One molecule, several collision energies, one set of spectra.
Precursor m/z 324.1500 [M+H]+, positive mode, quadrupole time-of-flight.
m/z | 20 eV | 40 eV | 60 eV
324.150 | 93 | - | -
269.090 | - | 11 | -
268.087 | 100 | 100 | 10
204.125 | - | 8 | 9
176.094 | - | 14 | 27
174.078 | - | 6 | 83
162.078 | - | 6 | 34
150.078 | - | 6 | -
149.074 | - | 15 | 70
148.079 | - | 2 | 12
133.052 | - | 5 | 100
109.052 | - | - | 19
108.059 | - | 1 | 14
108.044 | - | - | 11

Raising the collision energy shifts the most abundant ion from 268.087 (C10H14N5O2S+) to 133.052 (C6H5N4+).
{"fragments": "268.087 C10H14N5O2S+, 176.094 C8H10N5+, 174.078 C8H8N5+, 162.078 C7H8N5+, 133.052 C6H5N4+", "formula": "C14H21N5O2S", "smiles": "Cc1nc(N2CCS(=O)(=O)CC2)c2cnn(C(C)(C)C)c2n1"}
